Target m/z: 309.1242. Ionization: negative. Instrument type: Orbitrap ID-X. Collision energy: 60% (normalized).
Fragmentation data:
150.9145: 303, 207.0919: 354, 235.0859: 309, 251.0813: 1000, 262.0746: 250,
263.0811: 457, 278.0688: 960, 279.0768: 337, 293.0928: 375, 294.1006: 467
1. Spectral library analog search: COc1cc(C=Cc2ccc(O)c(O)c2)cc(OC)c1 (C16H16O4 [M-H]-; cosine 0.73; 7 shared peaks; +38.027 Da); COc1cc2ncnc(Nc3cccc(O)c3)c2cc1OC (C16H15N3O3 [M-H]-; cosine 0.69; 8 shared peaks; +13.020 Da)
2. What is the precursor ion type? [M-H]-
3. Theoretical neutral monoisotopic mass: 310.1317
4. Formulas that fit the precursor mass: C8H16F2N8O3 (+0.4 ppm), C18H18N2O3 (-0.9 ppm), C13H21F3N2OS (-3.8 ppm); 21 CHNOPSFCl formulas within 5 ppm
5. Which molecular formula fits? C18H18N2O3
6. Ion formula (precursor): C18H17N2O3-
7. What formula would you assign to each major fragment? 294.1006 C17H14N2O3-, 293.0928 C17H13N2O3-, 279.0768 C16H11N2O3-, 278.0688 C16H10N2O3-, 263.0811 C16H11N2O2-, 262.0746 C16H10N2O2-, 251.0813 C15H11N2O2-
8. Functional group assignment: phenol, methoxy, benzene ring, pyrazole
9. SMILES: c1ccc(OC)c(-c2c(-c3ccc(OC)cc3O)n[nH]c2C)c1
10. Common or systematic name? 5-methoxy-2-[4-(2-methoxyphenyl)-5-methyl-1H-pyrazol-3-yl]phenol
